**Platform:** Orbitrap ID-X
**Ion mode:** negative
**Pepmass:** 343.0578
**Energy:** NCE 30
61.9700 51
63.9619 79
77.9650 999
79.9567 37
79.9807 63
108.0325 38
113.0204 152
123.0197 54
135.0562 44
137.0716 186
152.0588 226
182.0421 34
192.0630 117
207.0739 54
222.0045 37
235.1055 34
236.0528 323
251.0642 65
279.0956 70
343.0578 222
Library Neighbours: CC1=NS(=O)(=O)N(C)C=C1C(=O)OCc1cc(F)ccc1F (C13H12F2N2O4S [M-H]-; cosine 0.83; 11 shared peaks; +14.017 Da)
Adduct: [M-H]-
Formula: C14H14F2N2O4S
Smiles: CCN1C=C(C(=O)OCc2cc(F)cc(F)c2)C(C)=NS1(=O)=O
Name: 3,5-DIFLUOROBENZYL 2-ETHYL-5-METHYL-2H-1,2,6-THIADIAZINE-4-CARBOXYLATE 1,1-DIOXIDE
